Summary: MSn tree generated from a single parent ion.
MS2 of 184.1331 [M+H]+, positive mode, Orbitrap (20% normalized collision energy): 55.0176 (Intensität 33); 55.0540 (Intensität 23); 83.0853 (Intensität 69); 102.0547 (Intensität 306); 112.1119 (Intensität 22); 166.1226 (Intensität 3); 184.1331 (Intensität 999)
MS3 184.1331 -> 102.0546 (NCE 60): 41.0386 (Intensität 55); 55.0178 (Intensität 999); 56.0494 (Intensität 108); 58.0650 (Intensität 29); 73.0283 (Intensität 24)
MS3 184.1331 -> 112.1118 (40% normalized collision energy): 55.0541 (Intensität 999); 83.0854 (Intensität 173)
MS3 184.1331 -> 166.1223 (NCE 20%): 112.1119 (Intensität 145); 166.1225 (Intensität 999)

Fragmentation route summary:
C10H18NO2+ -(C6H10)-> C4H8NO2+
C10H18NO2+ -(C3H4O2)-> C7H14N+
C10H18NO2+ -(H2O)-> C10H16NO+
Best-fit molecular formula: C10H17NO2
Resolved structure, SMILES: O=C(O)C1CN(C2CCCCC2)C1
